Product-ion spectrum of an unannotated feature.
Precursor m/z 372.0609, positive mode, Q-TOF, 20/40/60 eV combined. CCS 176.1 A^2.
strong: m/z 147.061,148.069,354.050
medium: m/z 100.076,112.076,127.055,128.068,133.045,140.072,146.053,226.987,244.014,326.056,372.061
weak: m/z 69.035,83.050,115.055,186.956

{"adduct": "[M+H]+", "precursor_ion": "C16H20BrFNO3+", "neutral_losses": "H2O (water) to 354.050, CH2O2 (formic acid (or H2O + CO)) to 326.056", "formula": "C16H19BrFNO3", "groups": "carboxylic acid, amide, benzene ring, pyrrolidine, aryl fluoride, aryl bromide", "smiles": "CC(CC(=O)O)CC(=O)N1CCCC1c1cc(F)cc(Br)c1"}
